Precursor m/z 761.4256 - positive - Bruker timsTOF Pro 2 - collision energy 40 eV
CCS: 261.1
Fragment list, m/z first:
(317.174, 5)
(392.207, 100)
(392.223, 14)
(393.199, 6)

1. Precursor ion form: [2M+Na]+
2. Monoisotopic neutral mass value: 369.2165
3. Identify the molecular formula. C20H27N5O2
4. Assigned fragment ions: 392.207 C20H27N5NaO2+
5. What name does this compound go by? 4-[1-(propan-2-yl)-1H-pyrrole-2-carbonyl]-2-[2-(pyrrolidin-1-yl)pyrimidin-4-yl]morpholine
6. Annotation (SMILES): CC(C)n1cccc1C(=O)N1CCOC(c2ccnc(N3CCCC3)n2)C1
